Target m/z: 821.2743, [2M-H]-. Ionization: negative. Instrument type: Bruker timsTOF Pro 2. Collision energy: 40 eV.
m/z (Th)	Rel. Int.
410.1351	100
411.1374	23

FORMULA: C19H20F3N3O4
PRECURSOR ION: C38H39F6N6O8-
